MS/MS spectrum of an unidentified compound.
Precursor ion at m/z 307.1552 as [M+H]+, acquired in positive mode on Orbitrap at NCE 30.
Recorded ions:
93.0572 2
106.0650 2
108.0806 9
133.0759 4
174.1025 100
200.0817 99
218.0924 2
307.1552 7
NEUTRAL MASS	306.1481
PRECURSOR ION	C18H19N4O+
FRAGMENTS	200.0817 C11H10N3O+; 174.1025 C10H12N3+; 133.0759 C8H9N2+; 108.0806 C7H10N+
FORMULA	C18H18N4O
RDBE	12
GROUPS	urea; benzene ring; pyrazole
SMILES	Cc1ccc(NC(=O)Nc2cc(C)nn2-c2ccccc2)cc1
